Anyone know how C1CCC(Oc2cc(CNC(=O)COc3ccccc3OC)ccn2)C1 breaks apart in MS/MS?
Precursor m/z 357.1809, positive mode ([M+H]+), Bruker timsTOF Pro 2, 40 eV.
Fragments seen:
big peaks (30-100%) | 122.037, 123.057, 136.040
mid-size peaks (5-30%) | 124.054, 125.072, 289.119, 166.074, 108.045, 120.045, 121.053
CCS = 185.5
